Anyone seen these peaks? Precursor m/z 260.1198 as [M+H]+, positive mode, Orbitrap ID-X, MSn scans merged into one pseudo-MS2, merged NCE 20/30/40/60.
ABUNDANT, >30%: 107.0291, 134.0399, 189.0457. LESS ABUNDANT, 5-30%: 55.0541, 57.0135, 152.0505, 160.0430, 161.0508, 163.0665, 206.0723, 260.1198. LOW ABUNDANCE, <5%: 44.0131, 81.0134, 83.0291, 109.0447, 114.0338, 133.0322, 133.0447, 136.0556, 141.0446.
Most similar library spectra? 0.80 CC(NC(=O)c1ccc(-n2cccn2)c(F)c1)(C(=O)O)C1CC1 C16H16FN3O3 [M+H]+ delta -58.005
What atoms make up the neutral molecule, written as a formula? C14H14FN3O
Motif-indicating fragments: 109.0447 = fluorobenzyl
What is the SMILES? O=C(NCC1CC1)c1cc(-c2ccn[nH]2)ccc1F
